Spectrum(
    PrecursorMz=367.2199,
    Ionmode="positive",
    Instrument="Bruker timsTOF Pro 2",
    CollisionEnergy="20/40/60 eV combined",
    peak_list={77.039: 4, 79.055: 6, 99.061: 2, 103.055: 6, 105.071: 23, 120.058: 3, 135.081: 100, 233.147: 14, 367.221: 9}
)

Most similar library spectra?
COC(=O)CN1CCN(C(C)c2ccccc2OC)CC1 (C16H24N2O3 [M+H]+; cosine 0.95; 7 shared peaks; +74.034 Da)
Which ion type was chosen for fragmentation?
[M+H]+
Suggest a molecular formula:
C20H28F2N2O2
Which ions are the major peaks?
233.147 C11H19F2N2O+
Identify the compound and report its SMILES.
O=C(N1CCN(C(C)c2ccccc2OC)CC1)C1(C(F)F)CCCC1
